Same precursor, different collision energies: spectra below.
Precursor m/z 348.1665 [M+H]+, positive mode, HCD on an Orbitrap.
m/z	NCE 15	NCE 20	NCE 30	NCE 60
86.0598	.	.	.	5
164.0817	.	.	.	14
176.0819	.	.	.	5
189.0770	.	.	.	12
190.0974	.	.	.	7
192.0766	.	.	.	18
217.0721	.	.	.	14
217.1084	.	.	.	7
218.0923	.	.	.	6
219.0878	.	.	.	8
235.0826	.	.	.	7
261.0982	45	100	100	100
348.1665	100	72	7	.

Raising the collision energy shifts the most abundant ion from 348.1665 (C16H22N5O4+) to 261.0982 (C12H13N4O3+).
fragments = 261.0982 C12H13N4O3+, 217.0721 C10H9N4O2+, 189.0770 C9H9N4O+
formula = C16H21N5O4
smiles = n1(CCN2CCOCC2)c(=O)c2c(nc3oc(C)c(C)n32)n(C)c1=O
